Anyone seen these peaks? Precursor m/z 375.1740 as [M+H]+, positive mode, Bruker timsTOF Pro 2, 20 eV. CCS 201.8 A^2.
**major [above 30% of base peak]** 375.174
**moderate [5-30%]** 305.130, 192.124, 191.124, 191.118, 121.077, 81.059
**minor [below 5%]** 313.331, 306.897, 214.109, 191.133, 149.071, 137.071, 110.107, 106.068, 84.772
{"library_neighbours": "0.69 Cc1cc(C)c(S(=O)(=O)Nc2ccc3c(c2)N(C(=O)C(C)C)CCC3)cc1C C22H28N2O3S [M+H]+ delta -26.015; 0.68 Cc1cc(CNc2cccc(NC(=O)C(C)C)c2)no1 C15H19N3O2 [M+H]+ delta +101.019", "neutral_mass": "374.1664", "formula": "C20H26N2O3S", "smiles": "CCCC(=O)Nc1cccc(NS(=O)(=O)c2ccc(CCC)cc2)c1C"}
